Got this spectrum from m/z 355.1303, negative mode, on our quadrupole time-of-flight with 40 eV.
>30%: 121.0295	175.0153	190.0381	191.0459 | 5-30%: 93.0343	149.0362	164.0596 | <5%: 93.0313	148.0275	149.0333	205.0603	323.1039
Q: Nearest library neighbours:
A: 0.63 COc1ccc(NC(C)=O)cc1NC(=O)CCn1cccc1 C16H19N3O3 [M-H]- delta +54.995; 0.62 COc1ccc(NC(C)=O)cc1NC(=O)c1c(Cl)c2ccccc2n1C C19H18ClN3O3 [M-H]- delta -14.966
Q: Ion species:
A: [M-H]-
Q: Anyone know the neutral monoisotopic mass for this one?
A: 356.1372
Q: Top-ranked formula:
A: C19H20N2O5
Q: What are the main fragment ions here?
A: 191.0459 C9H7N2O3-; 190.0381 C9H6N2O3-; 121.0295 C7H5O2-
Q: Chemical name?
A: 2-(2,3-dihydro-1,4-benzodioxin-6-yl)-N-(5-acetamido-2-methoxyphenyl)acetamide
Q: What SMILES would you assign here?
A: c1c(CC(=O)Nc2cc(NC(C)=O)ccc2OC)ccc2c1OCCO2
